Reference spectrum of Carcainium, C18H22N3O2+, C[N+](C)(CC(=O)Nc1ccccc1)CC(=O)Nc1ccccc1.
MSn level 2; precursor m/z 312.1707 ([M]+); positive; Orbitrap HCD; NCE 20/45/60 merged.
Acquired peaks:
58.065, 1.000 <C3H8N+>
79.054, 0.048 <C6H7+>
106.065, 0.379 <C7H8N+>
134.060, 0.031 <C8H8NO+>
179.118, 0.143 <C10H15N2O+>
312.172, 0.628 <C18H22N3O2+>
